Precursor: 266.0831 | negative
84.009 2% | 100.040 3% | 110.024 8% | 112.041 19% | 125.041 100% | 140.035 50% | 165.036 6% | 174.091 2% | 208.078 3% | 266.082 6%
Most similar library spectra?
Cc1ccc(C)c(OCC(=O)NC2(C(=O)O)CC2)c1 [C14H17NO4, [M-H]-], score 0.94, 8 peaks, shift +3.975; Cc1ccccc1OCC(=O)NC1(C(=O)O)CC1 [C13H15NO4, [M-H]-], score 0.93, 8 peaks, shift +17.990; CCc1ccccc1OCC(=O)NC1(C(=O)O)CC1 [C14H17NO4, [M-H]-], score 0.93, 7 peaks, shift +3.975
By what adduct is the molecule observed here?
[M-H]-
Neutral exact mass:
267.0907
Formula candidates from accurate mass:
C11H16F3NOS (-0.3 ppm), C13H14FNO4 (-1.2 ppm), C14H10FN5 (-6.2 ppm), C9H10FN7O2 (+8.9 ppm); 22 CHNOPSFCl formulas within 10 ppm
Chemical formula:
C13H14FNO4
Formula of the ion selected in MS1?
C13H13FNO4-
What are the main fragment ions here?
208.078 C11H11FNO2-, 165.036 C9H6FO2-, 140.035 C6H6NO3-, 125.041 C7H6FO-, 110.024 C5H4NO2-
Compound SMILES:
Cc1ccc(F)c(OCC(=O)NC2(C(=O)O)CC2)c1
State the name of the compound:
1-[2-(2-fluoro-5-methylphenoxy)acetamido]cyclopropane-1-carboxylic acid
MS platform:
Bruker timsTOF Pro 2
CE:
20 eV
CCS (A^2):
160.4
